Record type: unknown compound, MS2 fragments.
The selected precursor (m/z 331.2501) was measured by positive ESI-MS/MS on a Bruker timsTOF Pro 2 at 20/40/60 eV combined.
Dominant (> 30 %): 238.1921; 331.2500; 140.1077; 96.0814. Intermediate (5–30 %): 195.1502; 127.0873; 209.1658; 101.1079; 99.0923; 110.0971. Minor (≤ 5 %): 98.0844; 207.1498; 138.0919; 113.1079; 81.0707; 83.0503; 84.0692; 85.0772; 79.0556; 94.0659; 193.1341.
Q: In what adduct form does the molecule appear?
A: [M+H]+
Q: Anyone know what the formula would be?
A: C19H30N4O
Q: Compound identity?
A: 1-(4-methylpiperazin-1-yl)-2-{1-[2-(pyridin-2-yl)ethyl]piperidin-4-yl}ethan-1-one
Q: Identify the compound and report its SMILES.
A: CN1CCN(C(=O)CC2CCN(CCc3ccccn3)CC2)CC1
